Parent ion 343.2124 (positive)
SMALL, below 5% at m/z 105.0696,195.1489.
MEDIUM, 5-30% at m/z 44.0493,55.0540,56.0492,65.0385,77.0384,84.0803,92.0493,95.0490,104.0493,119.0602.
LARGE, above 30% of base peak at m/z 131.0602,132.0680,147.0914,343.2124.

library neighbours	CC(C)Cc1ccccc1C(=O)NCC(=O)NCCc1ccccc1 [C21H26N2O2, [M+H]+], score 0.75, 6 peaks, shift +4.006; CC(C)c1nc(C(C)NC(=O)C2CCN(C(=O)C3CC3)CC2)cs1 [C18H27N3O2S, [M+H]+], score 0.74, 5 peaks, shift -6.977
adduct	[M+H]+
candidate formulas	C19H26N4O2 (-1.3 ppm), C10H28FN8O2P (-1.6 ppm), C12H23FN10O (+3.2 ppm); 18 CHNOPSFCl formulas within 5 ppm
formula	C19H26N4O2
fragments	147.0914 C9H11N2+; 132.0680 C8H8N2+; 131.0602 C8H7N2+
diagnostic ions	84.0803 = tetrahydropyridinium (piperidine type), 77.0384 = phenyl
smiles	CCc1nc2ccccc2n1C1CCN(C(=O)C(C)NC(C)=O)CC1
instrument	Orbitrap ID-X, MSn scans merged into one pseudo-MS2
collision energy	NCE 20/30/40/45/60 merged
